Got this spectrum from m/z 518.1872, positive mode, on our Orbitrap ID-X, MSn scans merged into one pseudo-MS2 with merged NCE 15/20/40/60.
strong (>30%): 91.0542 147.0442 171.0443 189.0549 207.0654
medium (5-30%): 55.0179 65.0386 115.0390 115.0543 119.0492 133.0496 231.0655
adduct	[M+NH4]+
formula	C22H28O13
class	Organic oxygen compounds > Organooxygen compounds > Carbohydrates and carbohydrate conjugates
groups	carboxylic acid; alcohol; glycoside; benzene ring; furan
smiles	O=C(O)CCc1cc2ccoc2cc1OC1OC(COC2OCC(O)(CO)C2O)C(O)C(O)C1O
